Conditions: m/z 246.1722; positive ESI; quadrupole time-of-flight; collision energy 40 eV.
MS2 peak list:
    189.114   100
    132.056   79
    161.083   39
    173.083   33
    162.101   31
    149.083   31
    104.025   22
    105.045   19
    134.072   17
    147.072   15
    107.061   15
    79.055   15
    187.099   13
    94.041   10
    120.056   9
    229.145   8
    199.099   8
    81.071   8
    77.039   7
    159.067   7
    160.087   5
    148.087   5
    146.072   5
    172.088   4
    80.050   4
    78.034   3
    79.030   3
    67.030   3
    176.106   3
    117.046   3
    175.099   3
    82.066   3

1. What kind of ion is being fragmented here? [M+H]+
2. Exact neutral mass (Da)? 245.1640
3. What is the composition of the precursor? C13H20N5+
4. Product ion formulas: 189.114 C10H13N4+, 161.083 C8H9N4+, 132.056 C7H6N3+
5. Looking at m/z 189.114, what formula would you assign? C10H13N4+
6. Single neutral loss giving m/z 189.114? C3H7N
7. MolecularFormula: C13H19N5
8. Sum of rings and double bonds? 7
9. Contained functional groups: secondary amine; aniline nitrogen; nitrile; piperazine; pyrimidine
10. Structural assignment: N1(c2cc(C#N)nc(CC)n2)CC(C)NC(C)C1
